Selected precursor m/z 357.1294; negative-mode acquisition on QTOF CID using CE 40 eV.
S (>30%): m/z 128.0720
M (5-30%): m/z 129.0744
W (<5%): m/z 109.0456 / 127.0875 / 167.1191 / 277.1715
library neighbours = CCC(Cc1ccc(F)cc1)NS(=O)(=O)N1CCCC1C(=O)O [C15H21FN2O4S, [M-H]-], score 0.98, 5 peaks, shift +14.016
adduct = [M-H]-
formula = C16H23FN2O4S
smiles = C1CN(S(=O)(=O)NC(CC)Cc2ccc(F)cc2)CCC1C(=O)O
